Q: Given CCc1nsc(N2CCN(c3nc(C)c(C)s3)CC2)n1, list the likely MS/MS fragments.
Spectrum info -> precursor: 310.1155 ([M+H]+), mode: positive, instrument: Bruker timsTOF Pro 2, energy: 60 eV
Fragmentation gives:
strong (>30%): 155.0644 [C7H11N2S+] 87.0265 153.0486 [C7H9N2S+] 128.0531 85.0107 101.0171 [C3H5N2S+] 141.0483 [C6H9N2S+] 74.0058 127.0332 [C5H7N2S+] 181.0794 [C9H13N2S+] 88.0215 114.0373 [C5H8NS+]
medium (5-30%): 139.0336 [C6H7N2S+] 100.0217 [C4H6NS+] 156.0629 95.0606 127.0455 113.0295 [C5H7NS+] 69.0446
Ion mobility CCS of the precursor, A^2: 175.8
